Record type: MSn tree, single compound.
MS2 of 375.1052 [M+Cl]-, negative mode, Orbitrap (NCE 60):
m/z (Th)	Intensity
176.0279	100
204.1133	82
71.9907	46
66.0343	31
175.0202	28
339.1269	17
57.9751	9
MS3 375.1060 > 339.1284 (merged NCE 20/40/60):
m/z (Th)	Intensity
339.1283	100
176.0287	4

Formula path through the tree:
C18H20ClN4OS- -(ClH)-> C18H19N4OS-
1. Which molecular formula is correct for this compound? C18H20N4OS
2. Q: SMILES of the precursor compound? CC(C)CC(C(=O)Nc1nc(-c2cccnc2)cs1)n1cccc1
